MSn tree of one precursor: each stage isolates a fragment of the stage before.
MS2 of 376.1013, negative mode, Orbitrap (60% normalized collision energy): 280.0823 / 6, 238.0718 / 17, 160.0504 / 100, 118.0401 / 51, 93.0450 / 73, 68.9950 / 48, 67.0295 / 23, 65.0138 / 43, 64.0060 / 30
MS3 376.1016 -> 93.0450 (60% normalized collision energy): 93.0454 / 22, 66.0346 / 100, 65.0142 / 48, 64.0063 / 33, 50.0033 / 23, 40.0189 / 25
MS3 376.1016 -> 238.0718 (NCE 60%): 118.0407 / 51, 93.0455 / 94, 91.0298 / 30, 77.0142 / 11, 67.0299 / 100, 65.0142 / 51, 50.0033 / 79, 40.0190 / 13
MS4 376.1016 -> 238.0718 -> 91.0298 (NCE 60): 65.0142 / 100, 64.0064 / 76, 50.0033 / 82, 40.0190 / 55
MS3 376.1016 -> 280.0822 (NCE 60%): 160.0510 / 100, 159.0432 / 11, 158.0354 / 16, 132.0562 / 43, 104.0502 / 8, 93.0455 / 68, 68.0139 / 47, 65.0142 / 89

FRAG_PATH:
C17H13F3N5O2- -(C12H8F3N3O2)-> C5H5N2-
C17H13F3N5O2- -(C5H5F3O)-> C12H8N5O- -(C7H5N3O)-> C5H3N2-
C17H13F3N5O2- -(C5H4O2)-> C12H9F3N5-
Which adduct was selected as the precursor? [M-H]-
Which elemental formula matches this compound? C17H14F3N5O2
Canonical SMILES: O=C(Nc1cccnc1)c1cnn2c1NC(c1ccco1)CC2C(F)(F)F
